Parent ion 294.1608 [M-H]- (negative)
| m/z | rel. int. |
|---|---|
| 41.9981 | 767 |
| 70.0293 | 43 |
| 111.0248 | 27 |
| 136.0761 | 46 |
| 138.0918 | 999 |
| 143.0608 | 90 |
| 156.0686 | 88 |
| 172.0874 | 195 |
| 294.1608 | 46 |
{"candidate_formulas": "C8H19F2N9O (0.0 ppm), C18H21N3O (-1.3 ppm), C10H23ClFN7 (-2.3 ppm), C11H18FN9 (+3.9 ppm); 6 CHNOPSFCl formulas within 5 ppm", "formula": "C18H21N3O", "fragments": "172.0874 C10H10N3-; 138.0918 C8H12NO-; 41.9981 CNO-", "diagnostic_ions": "41.9981 = cyanate", "smiles": "N(Cc1ccc(-c2cnc[nH]2)cc1)C(=O)C1CC12CCCC2", "instrument": "Orbitrap ID-X", "collision_energy": "45% (normalized)"}
